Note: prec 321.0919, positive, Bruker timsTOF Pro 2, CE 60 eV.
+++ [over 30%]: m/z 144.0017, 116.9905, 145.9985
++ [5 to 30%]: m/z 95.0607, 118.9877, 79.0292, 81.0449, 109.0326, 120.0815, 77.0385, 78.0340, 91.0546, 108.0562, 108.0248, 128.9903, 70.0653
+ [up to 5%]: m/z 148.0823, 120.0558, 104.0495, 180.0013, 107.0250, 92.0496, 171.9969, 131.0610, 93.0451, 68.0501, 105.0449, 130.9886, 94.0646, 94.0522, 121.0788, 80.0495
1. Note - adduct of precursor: [M+H]+
2. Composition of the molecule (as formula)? C15H14ClFN4O
3. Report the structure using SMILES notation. O=C(Nc1ccc(Cl)c(F)c1)c1ccc(N2CCCC2)nn1
